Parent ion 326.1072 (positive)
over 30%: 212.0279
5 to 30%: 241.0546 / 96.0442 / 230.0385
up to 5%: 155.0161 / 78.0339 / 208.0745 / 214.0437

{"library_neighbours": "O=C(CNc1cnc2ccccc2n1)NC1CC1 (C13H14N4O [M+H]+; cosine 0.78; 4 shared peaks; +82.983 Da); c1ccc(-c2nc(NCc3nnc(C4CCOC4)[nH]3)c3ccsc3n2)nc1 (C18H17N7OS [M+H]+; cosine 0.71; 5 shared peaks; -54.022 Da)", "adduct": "[M+H]+", "formula": "C16H15N5OS", "fragments": "241.0546 C12H9N4S+, 230.0385 C11H8N3OS+, 212.0279 C11H6N3S+, 96.0442 C5H6NO+", "smiles": "O=C(CNc1nc(-c2ccccn2)nc2sccc12)NC1CC1", "instrument": "Orbitrap ID-X", "collision_energy": "NCE 60"}
